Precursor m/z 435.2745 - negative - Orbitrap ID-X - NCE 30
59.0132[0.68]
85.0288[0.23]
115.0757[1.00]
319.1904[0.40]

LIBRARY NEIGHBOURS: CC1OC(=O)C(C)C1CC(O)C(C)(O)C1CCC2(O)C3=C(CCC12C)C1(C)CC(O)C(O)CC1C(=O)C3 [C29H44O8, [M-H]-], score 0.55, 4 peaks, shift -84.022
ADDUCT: [M-H]-
FORMULA: C25H40O6
FRAGMENTS: 319.1904 C19H27O4-; 85.0288 C4H5O2-; 59.0132 C2H3O2-
GROUPS: carboxylic acid, ester, alcohol
SMILES: CCC(C)(C)C(=O)OC1CC(C)C=C2C=CC(C)C(CCC(O)CC(O)CC(=O)O)C21
NAME: Simvastatin acid
